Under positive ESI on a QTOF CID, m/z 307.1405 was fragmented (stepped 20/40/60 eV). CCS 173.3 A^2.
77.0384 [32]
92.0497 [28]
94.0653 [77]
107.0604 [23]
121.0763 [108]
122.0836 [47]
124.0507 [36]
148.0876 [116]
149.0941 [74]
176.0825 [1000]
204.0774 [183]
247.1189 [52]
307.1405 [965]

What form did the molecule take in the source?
[M+H]+
Possible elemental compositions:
C14H18N4O4 (+1.4 ppm), C9H21F3N4O2S (-1.7 ppm), C7H15F5N8 (-2.5 ppm), C16H25Cl2F (+4.9 ppm); 28 CHNOPSFCl formulas within 10 ppm
Assigned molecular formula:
C14H18N4O4
What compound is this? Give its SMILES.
COC(=O)C(C)NC(=O)Cc1c(C)nc2cc(=O)[nH]n2c1C
